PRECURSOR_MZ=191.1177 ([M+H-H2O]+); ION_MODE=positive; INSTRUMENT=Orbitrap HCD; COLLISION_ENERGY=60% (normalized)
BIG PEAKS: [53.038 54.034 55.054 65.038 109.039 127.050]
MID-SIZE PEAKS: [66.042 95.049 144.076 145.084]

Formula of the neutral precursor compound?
C11H16N2O2
Elucidated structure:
Cc1cc(C(=O)O)nn1C1CCCCC1
